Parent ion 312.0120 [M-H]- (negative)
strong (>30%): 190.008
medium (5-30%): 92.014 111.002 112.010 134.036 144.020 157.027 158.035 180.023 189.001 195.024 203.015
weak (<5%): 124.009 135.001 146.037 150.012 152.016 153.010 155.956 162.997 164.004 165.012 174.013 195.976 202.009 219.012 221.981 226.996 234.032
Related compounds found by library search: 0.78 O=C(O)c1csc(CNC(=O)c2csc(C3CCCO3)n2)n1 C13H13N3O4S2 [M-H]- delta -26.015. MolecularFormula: C11H11N3O4S2. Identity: 2-({[2-(methoxymethyl)-1,3-thiazol-4-yl]formamido}methyl)-1,3-thiazole-4-carboxylic acid. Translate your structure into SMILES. COCc1nc(C(=O)NCc2nc(C(=O)O)cs2)cs1. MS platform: Bruker timsTOF Pro 2. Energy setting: 40 eV. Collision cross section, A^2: 173.9.
